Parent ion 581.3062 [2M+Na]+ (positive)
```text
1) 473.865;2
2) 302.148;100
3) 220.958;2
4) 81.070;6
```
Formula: C14H21N3O3
Top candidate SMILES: N(C(=O)CCn1cc(C)cn1)C1CCC(C(=O)O)CC1
MS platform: Bruker timsTOF Pro 2
CE: 60 eV
CCS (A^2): 238.1
